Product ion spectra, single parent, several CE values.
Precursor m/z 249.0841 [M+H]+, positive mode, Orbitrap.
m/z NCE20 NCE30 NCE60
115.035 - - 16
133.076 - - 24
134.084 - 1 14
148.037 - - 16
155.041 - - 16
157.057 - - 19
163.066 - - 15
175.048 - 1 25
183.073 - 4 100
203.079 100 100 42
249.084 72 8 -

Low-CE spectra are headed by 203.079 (C9H10F3N2+); high-CE spectra are headed by 183.073 (C9H9F2N2+).
{"fragments": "203.079 C9H10F3N2+; 183.073 C9H9F2N2+; 175.048 C7H6F3N2+; 163.066 C9H8FN2+; 157.057 C7H7F2N2+; 155.041 C7H5F2N2+; 134.084 C8H10N2+; 133.076 C8H9N2+", "formula": "C10H11F3N2O2", "smiles": "C1Cc2c(C(F)(F)F)nn(C(C)C(=O)O)c2C1"}
